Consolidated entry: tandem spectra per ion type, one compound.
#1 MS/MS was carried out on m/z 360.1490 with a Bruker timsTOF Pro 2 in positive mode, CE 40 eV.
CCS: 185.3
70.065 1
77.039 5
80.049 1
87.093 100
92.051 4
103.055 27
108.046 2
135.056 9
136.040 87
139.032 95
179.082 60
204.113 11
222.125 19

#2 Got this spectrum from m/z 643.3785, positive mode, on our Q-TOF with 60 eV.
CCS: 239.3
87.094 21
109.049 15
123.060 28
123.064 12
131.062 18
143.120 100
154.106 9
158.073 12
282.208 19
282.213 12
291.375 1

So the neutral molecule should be 321.1858 from 360.1490 as [M+K]+; 321.1856 from 643.3785 as [2M+H]+.
Q: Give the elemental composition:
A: C17H24FN3O2
Q: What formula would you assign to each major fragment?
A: from the [M+K]+ precursor, 179.082 C9H11N2O2+, 136.040 C7H6NO2+, 87.093 C4H11N2+
Q: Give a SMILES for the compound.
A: CCC(=O)N1CCC(NC(=O)NCCCc2cccc(F)c2)C1
Q: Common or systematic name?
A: 1-[3-(3-fluorophenyl)propyl]-3-(1-propanoylpyrrolidin-3-yl)urea
